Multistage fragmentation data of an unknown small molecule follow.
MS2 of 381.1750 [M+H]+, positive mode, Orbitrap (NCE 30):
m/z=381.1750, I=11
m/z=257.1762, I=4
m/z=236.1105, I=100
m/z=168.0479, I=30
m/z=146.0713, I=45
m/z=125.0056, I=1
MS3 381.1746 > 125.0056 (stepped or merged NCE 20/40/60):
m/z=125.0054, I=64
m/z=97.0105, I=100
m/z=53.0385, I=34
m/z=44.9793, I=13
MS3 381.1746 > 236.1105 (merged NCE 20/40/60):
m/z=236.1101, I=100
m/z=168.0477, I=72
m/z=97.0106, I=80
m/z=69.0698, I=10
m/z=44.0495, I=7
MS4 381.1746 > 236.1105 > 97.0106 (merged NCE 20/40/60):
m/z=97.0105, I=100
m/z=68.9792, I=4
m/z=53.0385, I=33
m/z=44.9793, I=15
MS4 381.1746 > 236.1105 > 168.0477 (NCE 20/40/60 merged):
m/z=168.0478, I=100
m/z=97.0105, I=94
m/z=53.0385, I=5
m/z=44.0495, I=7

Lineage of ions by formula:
C21H25N4OS+ -(C15H20N4)-> C6H5OS+
C21H25N4OS+ -(C8H7N3)-> C13H18NOS+ -(C8H13NO)-> C5H5S+
C21H25N4OS+ -(C8H7N3)-> C13H18NOS+ -(C5H8)-> C8H10NOS+
Formula	C21H24N4OS
Smiles	O=C(Cc1cccs1)N(CCn1ccc(-c2ccncc2)n1)C1CCCC1
